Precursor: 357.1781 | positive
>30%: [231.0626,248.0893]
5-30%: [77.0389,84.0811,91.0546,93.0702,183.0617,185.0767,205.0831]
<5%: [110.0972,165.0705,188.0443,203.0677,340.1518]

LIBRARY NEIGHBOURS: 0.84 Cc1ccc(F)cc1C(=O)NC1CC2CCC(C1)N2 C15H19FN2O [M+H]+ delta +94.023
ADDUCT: [M+H]+
FORMULA: C21H22F2N2O
FRAGMENTS: 248.0893 C14H12F2NO+; 231.0626 C14H9F2O+; 205.0831 C13H11F2+; 93.0702 C7H9+; 91.0546 C7H7+
SMILES: N1C2CCC1CC(NC(=O)c1ccc(-c3ccc(F)cc3C)c(F)c1)C2
INSTRUMENT: Bruker timsTOF Pro 2
COLLISION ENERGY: 40 eV
CCS: 202.7
